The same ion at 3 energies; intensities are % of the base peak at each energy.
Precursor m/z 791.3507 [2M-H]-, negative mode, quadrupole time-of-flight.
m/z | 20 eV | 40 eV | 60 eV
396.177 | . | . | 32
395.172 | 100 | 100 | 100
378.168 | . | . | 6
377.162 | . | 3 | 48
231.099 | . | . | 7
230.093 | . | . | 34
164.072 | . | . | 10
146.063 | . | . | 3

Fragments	395.172 C21H23N4O4-, 377.162 C21H21N4O3-, 230.093 C12H12N3O2-
Formula	C21H24N4O4
Smiles	Cc1nc2c(c(C)c1CCC(=O)Nc1cccc(CCC(=O)O)c1)c(=O)[nH]n2C
